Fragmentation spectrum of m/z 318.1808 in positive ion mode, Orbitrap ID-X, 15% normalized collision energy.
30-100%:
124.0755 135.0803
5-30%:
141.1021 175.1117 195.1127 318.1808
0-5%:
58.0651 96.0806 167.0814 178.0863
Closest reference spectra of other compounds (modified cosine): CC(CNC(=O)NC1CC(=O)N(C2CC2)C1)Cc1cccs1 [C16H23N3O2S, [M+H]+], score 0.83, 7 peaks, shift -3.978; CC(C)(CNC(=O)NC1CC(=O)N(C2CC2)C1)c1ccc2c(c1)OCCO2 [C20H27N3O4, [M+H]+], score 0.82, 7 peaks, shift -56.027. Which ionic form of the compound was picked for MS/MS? [M+H]+. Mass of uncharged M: 317.1739. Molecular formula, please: C17H23N3O3. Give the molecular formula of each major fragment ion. 195.1127 C10H15N2O2+; 167.0814 C8H11N2O2+; 141.1021 C7H13N2O+; 135.0803 C9H11O+; 124.0755 C7H10NO+; 96.0806 C6H10N+; 58.0651 C3H8N+. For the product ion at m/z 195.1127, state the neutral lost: C7H9NO. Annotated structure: COc1cc(C)cc(CNC(=O)NC2CC(=O)N(C3CC3)C2)c1.
